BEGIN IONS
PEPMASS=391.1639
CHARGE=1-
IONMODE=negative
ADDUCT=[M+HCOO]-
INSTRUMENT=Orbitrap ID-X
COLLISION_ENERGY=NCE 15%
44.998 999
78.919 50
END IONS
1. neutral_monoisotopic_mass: 346.1654
2. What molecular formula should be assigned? C18H18N8
3. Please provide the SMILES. Cc1nnc2ccc(N3CC4CN(c5cccnc5C#N)CC4C3)nn12
